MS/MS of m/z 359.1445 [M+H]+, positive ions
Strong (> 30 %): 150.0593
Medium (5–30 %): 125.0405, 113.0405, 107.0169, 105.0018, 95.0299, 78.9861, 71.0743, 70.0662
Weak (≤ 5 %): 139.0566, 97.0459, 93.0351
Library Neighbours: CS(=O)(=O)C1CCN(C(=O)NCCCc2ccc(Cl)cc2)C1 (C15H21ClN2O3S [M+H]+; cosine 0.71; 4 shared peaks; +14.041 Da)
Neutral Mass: 358.1363
Formula: C16H23FN2O4S
Precursor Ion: C16H24FN2O4S+
Smiles: C1C(C)N(C(=O)NCC(CC)Oc2cccc(F)c2)CCS1(=O)=O
Instrument: Bruker timsTOF Pro 2
Collision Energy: 60 eV
Ccs: 184.2
